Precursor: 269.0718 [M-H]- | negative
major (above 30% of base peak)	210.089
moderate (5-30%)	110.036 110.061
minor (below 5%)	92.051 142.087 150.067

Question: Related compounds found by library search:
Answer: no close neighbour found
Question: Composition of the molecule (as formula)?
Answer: C10H14N4O3S
Question: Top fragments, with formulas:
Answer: 142.087 C7H12NO2-; 110.061 C6H8NO-
Question: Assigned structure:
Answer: N(C(=O)N1CCC(C)(C(=O)OC)C1)c1nncs1
Question: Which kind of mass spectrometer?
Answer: Bruker timsTOF Pro 2
Question: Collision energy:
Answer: 40 eV
Question: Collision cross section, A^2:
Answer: 163.8
